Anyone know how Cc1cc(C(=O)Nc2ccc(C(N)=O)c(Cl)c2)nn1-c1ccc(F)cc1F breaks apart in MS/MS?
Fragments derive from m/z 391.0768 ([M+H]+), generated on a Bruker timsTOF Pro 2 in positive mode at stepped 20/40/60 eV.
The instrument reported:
peakList <- data.frame(mass_to_charge = c(221.053, 178.034, 154.006, 391.077, 152.031, 166.047, 239.063, 173.051),
  int = c(100, 20, 12, 8, 6, 3, 3, 2))
